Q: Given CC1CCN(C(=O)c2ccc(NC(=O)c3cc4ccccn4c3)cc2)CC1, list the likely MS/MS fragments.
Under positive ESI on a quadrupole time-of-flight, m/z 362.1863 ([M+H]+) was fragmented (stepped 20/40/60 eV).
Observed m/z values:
# STRONG, above 30% of base peak
116.0501 / 118.0658 / 144.0450 / 362.1877
# MEDIUM, 5-30%
263.0824
# WEAK, below 5%
89.0394 / 91.0550 / 121.0288 / 126.0919
Ion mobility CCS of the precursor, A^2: 200.4
